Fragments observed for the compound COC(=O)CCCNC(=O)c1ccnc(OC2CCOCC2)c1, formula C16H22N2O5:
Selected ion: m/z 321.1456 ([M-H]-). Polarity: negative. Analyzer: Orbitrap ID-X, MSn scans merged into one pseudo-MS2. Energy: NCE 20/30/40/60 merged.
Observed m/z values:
41.998 : 7%
82.030 : 15%
93.022 : 37%
94.030 : 41%
161.072 : 5%
177.067 : 5%
178.087 : 6%
245.129 : 6%
261.124 : 30%
289.119 : 100%
